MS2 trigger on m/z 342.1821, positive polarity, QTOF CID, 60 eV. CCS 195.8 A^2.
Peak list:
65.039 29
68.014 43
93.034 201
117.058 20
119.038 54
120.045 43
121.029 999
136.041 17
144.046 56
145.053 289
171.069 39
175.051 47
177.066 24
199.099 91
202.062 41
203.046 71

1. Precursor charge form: [M+H]+
2. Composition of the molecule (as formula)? C19H23N3O3
3. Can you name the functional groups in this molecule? amide, benzene ring
4. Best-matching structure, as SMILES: O=C(Cc1noc(-c2ccc(OCC3CC3)cc2)n1)NC1CCCC1
